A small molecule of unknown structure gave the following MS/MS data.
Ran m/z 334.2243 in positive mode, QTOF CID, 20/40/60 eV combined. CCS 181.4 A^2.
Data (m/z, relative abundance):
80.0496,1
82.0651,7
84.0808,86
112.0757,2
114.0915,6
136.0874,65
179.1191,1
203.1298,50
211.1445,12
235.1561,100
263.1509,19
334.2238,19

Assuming [M+H]+, subtracting the adduct gives 334.2243 - 1.0073 = 333.2170 Da for the neutral.
13 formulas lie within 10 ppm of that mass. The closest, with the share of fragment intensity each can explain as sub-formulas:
C17H27N5O2 +1.6 ppm, 100%
C14H28FN5O3 -1.8 ppm, 81%
C15H26F3N5 +9.0 ppm, 82%
C17H27N5O2 accounts for m/z 211.1445 as C11H19N2O2+, something the runner-up C15H26F3N5 cannot do.
Looks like C17H27N5O2 is the answer: fragments fit, +1.6 ppm, RDBE 7.
MS2 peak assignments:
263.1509 C13H19N4O2+, loss of pyrrolidine (C4H9N)
235.1561 C12H19N4O+, loss of C5H9NO
203.1298 C11H15N4+, loss of C6H13NO2
136.0874 C7H10N3+, loss of C10H18N2O2
84.0808 C5H10N+, loss of C12H18N4O2
For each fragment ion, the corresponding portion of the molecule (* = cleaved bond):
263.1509 *C(=O)C1CC(OC)CN1Cc1nnc2n1CCCC2
235.1561 *C1CC(OC)CN1Cc1nnc2n1CCCC2
203.1298 *C1CC(*)N(Cc2nnc3n2CCCC3)C1
136.0874 *Cc1nnc2n1CCCC2
Output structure C1C(OC)CC(C(=O)N2CCCC2)N1Cc1nnc2n1CCCC2, formula C17H27N5O2.
